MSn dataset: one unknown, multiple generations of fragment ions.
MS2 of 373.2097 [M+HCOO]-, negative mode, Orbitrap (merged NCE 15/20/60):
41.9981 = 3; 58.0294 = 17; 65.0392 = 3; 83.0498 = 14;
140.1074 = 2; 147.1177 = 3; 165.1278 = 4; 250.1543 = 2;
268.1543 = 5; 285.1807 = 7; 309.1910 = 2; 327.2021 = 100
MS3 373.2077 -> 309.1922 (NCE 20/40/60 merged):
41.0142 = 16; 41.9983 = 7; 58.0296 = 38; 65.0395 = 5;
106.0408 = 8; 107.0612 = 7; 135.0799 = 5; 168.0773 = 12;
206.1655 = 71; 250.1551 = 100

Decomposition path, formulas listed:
C16H29N4O6- -(CH4O3)-> C15H25N4O3-
Formula	C15H28N4O4
Smiles	CCC(CC)C(NC(C)=O)C1C(N=C(N)N)CC(C(=O)O)C1O
Name	Peramivir
